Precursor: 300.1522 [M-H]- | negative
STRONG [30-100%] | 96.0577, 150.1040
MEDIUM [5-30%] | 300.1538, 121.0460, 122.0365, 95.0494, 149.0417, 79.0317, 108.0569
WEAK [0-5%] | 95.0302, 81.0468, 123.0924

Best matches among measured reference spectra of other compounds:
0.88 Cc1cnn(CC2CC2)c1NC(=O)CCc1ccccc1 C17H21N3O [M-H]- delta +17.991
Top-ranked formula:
C17H20FN3O
Annotated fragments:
150.1040 C8H12N3-; 122.0365 C5H4N3O-; 121.0460 C8H6F-
Q: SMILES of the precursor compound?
Cc1cnn(CC2CC2)c1NC(=O)CCc1ccc(F)cc1
Which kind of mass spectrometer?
Bruker timsTOF Pro 2
Energy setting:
40 eV
Collision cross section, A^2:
173.7
